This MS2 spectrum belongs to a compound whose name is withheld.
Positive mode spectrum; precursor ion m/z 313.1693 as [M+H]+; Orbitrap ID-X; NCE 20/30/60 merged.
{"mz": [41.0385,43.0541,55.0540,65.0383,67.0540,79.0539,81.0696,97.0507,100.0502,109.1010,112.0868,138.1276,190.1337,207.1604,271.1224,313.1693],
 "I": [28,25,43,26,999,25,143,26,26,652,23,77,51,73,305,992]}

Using [M+H]+, the arithmetic 313.1693 - 1.0073 gives 312.1620 Da for M.
formula_candidates=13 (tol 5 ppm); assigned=C14H24N4O2S; error=+0.1 ppm; rdbe=5
Explained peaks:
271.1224 C11H19N4O2S+, loss of propene (C3H6)
109.1010 C8H13+, loss of C6H12N4O2S
81.0696 C6H9+, loss of C8H16N4O2S
67.0540 C5H7+, loss of C9H18N4O2S
55.0540 C4H7+, loss of C10H18N4O2S
Verdict: N(Cc1ncnn1C(C)C)S(=O)(=O)CC12CCC(CC1)C2 (formula C14H24N4O2S).
